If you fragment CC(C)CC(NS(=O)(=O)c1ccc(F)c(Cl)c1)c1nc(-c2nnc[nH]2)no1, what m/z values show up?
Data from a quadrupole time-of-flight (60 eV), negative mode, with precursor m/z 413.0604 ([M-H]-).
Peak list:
65.015	35
80.026	20
93.021	999
108.032	508
128.991	395
192.953	629
276.027	88
CCS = 186.5
